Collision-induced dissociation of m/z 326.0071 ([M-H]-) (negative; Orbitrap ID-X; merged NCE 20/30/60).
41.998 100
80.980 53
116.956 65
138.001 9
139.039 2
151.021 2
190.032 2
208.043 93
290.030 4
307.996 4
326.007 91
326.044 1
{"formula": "C14H14ClNO2S2", "fragments": "208.043 C10H10NO2S-, 116.956 C4H2ClS-, 41.998 CNO-", "smiles": "O=C(NCC1(O)CCCc2sccc21)c1ccc(Cl)s1"}
